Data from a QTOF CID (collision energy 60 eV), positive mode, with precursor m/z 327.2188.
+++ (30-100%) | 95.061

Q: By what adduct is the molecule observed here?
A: [M+H]+
Q: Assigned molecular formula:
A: C19H26N4O
Q: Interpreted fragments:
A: 95.061 C5H7N2+
Q: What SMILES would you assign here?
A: Cn1cc(CN2CCCN(C(=O)CCc3ccccc3)CC2)cn1
